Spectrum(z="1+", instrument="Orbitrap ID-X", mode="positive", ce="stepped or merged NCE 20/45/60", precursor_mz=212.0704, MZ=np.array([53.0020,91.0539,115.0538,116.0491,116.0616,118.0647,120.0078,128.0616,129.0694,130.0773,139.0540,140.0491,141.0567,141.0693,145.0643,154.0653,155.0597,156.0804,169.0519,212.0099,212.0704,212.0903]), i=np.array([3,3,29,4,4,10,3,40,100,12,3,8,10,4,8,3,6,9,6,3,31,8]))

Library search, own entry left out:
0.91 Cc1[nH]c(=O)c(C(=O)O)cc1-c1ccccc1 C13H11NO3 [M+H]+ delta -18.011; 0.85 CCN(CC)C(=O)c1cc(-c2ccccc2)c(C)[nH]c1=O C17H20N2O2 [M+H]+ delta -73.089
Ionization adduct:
[M+H-H2O]+
Based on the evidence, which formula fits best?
C13H11NO3
Major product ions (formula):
156.0804 C11H10N+, 141.0567 C10H7N+, 140.0491 C10H6N+
Loss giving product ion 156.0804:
C2O2
Compute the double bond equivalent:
9
Which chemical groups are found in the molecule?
carboxylic acid; benzene ring; pyridine
Assigned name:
6-(3-methylphenyl)-2-oxo-1,2-dihydropyridine-3-carboxylic acid
SMILES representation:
Cc1cccc(-c2ccc(C(=O)O)c(=O)[nH]2)c1
